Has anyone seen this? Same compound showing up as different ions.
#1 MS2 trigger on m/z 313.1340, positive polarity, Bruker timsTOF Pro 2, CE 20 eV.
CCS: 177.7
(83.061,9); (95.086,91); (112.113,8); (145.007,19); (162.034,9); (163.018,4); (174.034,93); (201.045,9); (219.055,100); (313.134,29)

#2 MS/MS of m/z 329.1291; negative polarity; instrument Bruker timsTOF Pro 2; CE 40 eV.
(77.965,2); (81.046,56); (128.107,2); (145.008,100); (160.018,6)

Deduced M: 330.1373 from 313.1340 as [M+H-H2O]+, 330.1364 from 329.1291 as [M-H]-.
Based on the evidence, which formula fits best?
C13H22N4O4S
Assign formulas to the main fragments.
from the [M+H-H2O]+ precursor, 219.055 C6H11N4O3S+; 201.045 C6H9N4O2S+; 145.007 C4H5N2O2S+; 95.086 C7H11+; 83.061 C4H7N2+
2D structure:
Cn1cc(S(=O)(=O)NCC(=O)NCC2(O)CCCCC2)cn1
